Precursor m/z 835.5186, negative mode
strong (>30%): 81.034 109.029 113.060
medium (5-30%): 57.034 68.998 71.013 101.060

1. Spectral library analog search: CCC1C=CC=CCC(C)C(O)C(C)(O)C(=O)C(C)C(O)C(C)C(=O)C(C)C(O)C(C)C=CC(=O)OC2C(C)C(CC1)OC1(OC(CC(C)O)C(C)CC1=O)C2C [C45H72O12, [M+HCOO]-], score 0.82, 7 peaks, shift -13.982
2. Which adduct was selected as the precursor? [M+HCOO]-
3. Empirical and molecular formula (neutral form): C45H74O11
4. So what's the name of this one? Oligomycin A
5. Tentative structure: CCC1C=CC=CCC(C)C(O)C(C)(O)C(=O)C(C)C(O)C(C)C(=O)C(C)C(O)C(C)C=CC(=O)OC2C(C)C(CC1)OC1(CCC(C)C(CC(C)O)O1)C2C
6. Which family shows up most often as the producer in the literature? Streptomycetaceae
7. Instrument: Orbitrap ID-X
8. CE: NCE 60
